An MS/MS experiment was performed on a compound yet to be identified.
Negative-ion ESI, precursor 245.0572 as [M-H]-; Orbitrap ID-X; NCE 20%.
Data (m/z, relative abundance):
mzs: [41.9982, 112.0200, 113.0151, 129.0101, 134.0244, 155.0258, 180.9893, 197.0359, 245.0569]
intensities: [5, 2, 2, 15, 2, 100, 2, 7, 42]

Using [M-H]-, the arithmetic 245.0572 + 1.0073 gives 246.0645 Da for M.
A 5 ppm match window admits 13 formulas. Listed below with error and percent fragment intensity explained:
C5H16ClN4O3P -1.5 ppm, 95%
C12H10N2O4 +1.7 ppm, 11%
C9H11FN2O5 -2.9 ppm, 98%
C8H17F2O2PS -4.1 ppm, 18%
C8H14F3O3P +4.9 ppm, 11%
We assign C9H11FN2O5, which fits the MS/MS peaks best (-2.9 ppm; RDBE = 5).
Given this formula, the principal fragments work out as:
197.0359 C8H6FN2O3-, loss of CH4O2
155.0258 C6H4FN2O2-, loss of C3H6O3
129.0101 C4H2FN2O2-, loss of C5H8O3
41.9982 CNO-, loss of C8H10FNO4; cyanate
Fragments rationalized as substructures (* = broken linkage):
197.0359 *C1CC(n2cc(F)c(=O)[nH]c2=O)OC1*
155.0258 *CC(*)n1cc(F)c(=O)[nH]c1=O
129.0101 *n1cc(F)c(=O)[nH]c1=O
What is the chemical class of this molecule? Nucleosides, nucleotides, and analogues > Pyrimidine nucleosides > Pyrimidine 2-deoxyribonucleosides
Best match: floxuridine (C9H11FN2O5), SMILES O=c1[nH]c(=O)n(C2CC(O)C(CO)O2)cc1F
